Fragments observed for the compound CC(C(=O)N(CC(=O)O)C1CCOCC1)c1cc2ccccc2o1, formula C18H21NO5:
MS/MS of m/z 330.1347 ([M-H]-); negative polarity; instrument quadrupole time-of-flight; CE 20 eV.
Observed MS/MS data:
158.0821  100% [C7H12NO3-];
286.1442  14% [C17H20NO3-];
330.1341  10% [C18H20NO5-];
171.0448  6% [C11H7O2-]
Collision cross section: 198.3
